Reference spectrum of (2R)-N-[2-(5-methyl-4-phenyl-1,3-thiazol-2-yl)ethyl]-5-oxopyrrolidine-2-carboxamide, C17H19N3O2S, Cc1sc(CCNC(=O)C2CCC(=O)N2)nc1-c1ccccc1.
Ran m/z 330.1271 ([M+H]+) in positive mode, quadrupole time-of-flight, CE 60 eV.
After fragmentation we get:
MODERATE [5-30%] | 84.0441 136.0156 147.0265 148.0343 190.0688 204.0667
MAJOR [above 30% of base peak] | 105.0701 115.0545 116.0619 134.0188 149.0422 202.0690
